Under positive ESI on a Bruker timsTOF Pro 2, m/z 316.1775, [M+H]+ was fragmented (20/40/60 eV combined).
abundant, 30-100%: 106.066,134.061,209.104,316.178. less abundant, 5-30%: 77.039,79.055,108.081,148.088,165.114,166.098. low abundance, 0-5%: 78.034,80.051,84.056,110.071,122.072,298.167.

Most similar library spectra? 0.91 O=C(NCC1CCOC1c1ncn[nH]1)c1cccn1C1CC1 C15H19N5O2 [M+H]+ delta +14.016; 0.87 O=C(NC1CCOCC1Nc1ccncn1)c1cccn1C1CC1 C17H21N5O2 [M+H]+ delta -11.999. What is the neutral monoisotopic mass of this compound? 315.1695. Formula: C16H21N5O2. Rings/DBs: 9. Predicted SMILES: c1ccc(C(=O)NCC2CCC(c3nc(C)n[nH]3)O2)n1C1CC1. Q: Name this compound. 1-cyclopropyl-N-{[(2R,5S)-5-(3-methyl-1H-1,2,4-triazol-5-yl)oxolan-2-yl]methyl}-1H-pyrrole-2-carboxamide.
